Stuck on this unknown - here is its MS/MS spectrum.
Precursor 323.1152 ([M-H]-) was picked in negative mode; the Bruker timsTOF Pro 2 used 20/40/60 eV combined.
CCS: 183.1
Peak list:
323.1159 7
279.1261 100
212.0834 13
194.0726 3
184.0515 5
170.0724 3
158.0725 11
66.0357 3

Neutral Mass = 324.1222
Fragments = 279.1261 C16H15N4O-; 212.0834 C12H10N3O-; 194.0726 C12H8N3-; 184.0515 C10H6N3O-; 158.0725 C9H8N3-
Formula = C17H16N4O3
Groups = carboxylic acid, amide, benzene ring, pyrazole
Smiles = O=C(CCn1cccc1)Nc1cccc(-n2ccc(C(=O)O)n2)c1
